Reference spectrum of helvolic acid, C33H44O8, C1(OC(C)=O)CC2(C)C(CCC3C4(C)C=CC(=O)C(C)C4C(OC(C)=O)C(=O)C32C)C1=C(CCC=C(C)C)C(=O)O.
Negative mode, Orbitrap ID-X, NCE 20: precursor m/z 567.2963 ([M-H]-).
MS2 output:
peak 59.014 / 100
peak 217.123 / 59
peak 323.164 / 7
peak 403.262 / 38
peak 463.284 / 7
peak 481.294 / 11
peak 507.273 / 22
peak 567.295 / 11
